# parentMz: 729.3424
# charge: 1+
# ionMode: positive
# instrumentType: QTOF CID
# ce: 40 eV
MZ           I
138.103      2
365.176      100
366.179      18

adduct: [2M+H]+
formula: C16H24N6O2S
smiles: CC(C)c1nnc(CNc2ccc(S(=O)(=O)N3CCCC3)cn2)n1C
name: N-{[4-methyl-5-(propan-2-yl)-4H-1,2,4-triazol-3-yl]methyl}-5-(pyrrolidine-1-sulfonyl)pyridin-2-amine
